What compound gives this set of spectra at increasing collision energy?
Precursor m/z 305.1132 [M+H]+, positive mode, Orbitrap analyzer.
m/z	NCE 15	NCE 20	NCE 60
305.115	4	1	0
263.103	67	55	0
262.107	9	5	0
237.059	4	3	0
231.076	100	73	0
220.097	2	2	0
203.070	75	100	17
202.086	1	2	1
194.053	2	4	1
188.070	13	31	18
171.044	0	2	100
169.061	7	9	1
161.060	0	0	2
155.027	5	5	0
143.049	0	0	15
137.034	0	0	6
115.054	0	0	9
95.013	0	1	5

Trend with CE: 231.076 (C12H11N2O3+) dominant early, 171.044 (C11H7O2+) dominant late.
fragments	263.103 C13H15N2O4+, 231.076 C12H11N2O3+, 203.070 C12H11O3+, 188.070 C11H10NO2+, 171.044 C11H7O2+, 143.049 C10H7O+
formula	C15H16N2O5
name	(Chimeric precursor selection)
smiles	COC(=O)C1C2c3ccccc3OC1(C)NC(=O)N2C(C)=O
